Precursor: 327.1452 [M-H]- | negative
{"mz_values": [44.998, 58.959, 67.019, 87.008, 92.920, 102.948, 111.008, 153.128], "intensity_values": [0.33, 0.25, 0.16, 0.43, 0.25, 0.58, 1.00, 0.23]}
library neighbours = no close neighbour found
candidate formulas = C16H24O7 (+0.8 ppm), C17H28O2S2 (-1.8 ppm), C17H23ClF2N2 (+2.1 ppm), C13H25FO8 (-2.6 ppm), C17H20N4O3 (-3.2 ppm); 23 CHNOPSFCl formulas within 5 ppm
formula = C16H24O7
rdbe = 5
name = 2-hydroxy-2-[2-oxo-2-[(4,7,7-trimethyl-3-bicyclo[2.2.1]heptanyl)oxy]ethyl]butanedioic acid
smiles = CC1(C)C2CCC1(C)C(OC(=O)CC(O)(CC(=O)O)C(=O)O)C2
instrument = Orbitrap ID-X
collision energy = NCE 60
